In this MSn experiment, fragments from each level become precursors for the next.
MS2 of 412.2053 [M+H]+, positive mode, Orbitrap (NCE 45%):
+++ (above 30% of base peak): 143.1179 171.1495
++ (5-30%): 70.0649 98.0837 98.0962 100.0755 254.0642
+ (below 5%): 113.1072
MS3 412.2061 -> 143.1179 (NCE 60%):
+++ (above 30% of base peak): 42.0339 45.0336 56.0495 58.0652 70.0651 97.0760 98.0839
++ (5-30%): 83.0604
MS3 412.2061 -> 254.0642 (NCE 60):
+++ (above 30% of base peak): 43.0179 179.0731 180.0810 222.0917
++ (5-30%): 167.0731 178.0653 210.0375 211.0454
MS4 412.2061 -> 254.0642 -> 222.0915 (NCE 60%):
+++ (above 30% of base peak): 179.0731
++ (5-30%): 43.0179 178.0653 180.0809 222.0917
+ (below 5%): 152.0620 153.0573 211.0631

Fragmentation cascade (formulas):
C23H30N3O2S+ -(C16H15NOS)-> C7H15N2O+
C23H30N3O2S+ -(C8H18N2O)-> C15H12NOS+ -(S)-> C15H12NO+
Q: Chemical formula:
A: C23H29N3O2S
Q: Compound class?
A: Phenothiazines
Q: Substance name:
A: Acetophenazine
Q: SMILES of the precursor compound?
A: CC(=O)c1ccc2c(c1)N(CCCN1CCN(CCO)CC1)c1ccccc1S2
